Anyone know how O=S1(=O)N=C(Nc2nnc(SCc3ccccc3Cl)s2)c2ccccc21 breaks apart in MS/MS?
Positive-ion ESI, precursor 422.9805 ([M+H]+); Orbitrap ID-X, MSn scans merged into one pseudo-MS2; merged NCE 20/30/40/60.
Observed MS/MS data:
[
(125.015, 100) C7H6Cl+
(89.038, 31) C7H5+
(422.980, 17) C16H12ClN4O2S3+
(98.999, 16)
(90.046, 14) C7H6+
(63.023, 13)
(72.984, 9)
(65.039, 4)
]
